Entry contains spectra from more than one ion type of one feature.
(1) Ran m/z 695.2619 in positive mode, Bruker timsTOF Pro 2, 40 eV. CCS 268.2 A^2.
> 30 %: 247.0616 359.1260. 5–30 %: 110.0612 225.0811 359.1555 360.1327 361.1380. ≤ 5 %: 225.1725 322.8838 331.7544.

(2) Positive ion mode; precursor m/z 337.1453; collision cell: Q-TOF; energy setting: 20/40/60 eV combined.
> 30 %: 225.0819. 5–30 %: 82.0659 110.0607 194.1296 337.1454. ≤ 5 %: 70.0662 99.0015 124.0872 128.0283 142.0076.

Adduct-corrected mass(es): 336.1363 from 695.2619 as [2M+Na]+, 336.1380 from 337.1453 as [M+H]+.
Formula: C14H20N6O2S
Fragments: from the [M+H]+ precursor, 225.0819 C9H13N4OS+; 194.1296 C10H16N3O+; 128.0283 C4H6N3S+; 110.0607 C6H8NO+; 82.0659 C5H8N+
Smiles: Cc1nnc(NC(=O)CN2CCCC2c2noc(C(C)C)n2)s1
